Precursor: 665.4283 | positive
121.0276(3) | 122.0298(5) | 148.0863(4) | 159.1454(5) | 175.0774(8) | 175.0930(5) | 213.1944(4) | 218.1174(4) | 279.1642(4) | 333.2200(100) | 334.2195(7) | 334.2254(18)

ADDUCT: [2M+H]+
FORMULA: C19H28N2O3
PRECURSOR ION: C38H57N4O6+
FRAGMENTS: 218.1174 C13H16NO2+; 121.0276 C7H5O2+
SMILES: CC1CN(C(=O)c2ccccc2OC2CCC2)CC(C)N1CCO
INSTRUMENT: Bruker timsTOF Pro 2
COLLISION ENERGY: stepped 20/40/60 eV
